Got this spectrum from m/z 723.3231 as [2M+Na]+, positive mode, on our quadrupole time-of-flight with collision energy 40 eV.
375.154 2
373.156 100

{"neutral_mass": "350.1664", "formula": "C18H26N2O3S", "fragments": "373.156 C18H26N2NaO3S+"}
